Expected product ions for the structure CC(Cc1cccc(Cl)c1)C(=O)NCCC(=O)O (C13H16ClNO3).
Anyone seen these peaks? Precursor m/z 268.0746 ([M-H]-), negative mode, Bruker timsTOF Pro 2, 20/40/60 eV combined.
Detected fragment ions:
mz 88.041 abund 15 <C3H6NO2->; mz 160.076 abund 3 <C10H10NO->; mz 179.027 abund 5 <C10H8ClO->; mz 196.054 abund 100 <C10H11ClNO->; mz 268.076 abund 52 <C13H15ClNO3->
CCS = 166.3
